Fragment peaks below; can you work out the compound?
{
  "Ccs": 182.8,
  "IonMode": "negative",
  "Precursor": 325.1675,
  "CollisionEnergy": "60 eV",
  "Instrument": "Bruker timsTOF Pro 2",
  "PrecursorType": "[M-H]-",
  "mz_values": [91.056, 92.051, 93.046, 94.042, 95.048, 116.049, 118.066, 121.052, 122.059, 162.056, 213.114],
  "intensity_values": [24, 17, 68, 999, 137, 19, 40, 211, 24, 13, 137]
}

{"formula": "C18H22N4O2", "smiles": "n1nc2c(n1C1CC(C)C1)CN(Cc1cccc(C(=O)O)c1)CC2"}
